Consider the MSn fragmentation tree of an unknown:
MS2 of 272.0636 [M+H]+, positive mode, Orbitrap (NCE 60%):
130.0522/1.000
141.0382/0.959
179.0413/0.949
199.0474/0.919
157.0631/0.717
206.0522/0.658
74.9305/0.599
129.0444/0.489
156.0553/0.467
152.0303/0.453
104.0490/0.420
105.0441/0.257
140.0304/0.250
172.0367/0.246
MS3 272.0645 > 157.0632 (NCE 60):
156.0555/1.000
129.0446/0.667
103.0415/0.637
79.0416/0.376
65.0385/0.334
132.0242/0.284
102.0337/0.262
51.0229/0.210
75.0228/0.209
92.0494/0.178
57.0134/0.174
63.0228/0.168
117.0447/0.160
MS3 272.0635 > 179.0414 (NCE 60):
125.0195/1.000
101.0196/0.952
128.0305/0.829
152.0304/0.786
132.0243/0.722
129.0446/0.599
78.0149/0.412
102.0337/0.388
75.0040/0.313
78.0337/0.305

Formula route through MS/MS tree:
C11H9F3N3O2+ -(C2H2F3O2)-> C9H7N3+
{"formula": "C11H8F3N3O2", "smiles": "O=C(O)c1cc2nc(C3CC3)cc(C(F)(F)F)n2n1"}
